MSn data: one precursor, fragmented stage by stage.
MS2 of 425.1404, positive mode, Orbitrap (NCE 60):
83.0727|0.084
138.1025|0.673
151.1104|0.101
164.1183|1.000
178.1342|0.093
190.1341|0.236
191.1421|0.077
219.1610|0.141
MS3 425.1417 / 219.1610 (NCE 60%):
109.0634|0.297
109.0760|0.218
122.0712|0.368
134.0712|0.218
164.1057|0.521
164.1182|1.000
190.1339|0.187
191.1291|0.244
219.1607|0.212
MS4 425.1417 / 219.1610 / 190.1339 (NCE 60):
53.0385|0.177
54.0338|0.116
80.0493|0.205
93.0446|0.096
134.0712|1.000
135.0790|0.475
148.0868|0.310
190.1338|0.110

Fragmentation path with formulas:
C19H26ClN4O3S+, minus C7H7ClO3S gives C12H19N4+, minus CH3N gives C11H16N3+
- Ion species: [M+H]+
- Give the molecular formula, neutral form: C19H25ClN4O3S
- Which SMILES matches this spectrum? COc1ccc(S(=O)(=O)N2CCCC(c3nnc4n3CCCCC4)C2)cc1Cl
